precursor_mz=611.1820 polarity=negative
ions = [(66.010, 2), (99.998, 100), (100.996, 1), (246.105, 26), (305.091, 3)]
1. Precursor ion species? [2M-H]-
2. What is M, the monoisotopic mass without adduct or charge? 306.0951
3. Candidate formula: C14H15FN4OS
4. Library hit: 1-[cyclobutyl(4-fluorophenyl)methyl]-3-(1,3,4-thiadiazol-2-yl)urea
5. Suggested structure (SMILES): O=C(Nc1nncs1)NC(c1ccc(F)cc1)C1CCC1
6. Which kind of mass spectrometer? Bruker timsTOF Pro 2
7. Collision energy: 60 eV
8. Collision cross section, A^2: 246.2
